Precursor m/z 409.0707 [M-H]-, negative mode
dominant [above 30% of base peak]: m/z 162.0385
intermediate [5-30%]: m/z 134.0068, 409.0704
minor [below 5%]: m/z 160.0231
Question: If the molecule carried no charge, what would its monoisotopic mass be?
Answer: 410.0770
Question: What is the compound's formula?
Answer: C18H19FN2O4S2
Question: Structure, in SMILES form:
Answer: COc1cc(F)c(S(=O)(=O)NCC(C)c2nc3ccccc3s2)cc1OC
Question: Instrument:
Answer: Bruker timsTOF Pro 2
Question: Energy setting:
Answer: stepped 20/40/60 eV
Question: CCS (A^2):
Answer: 195.6
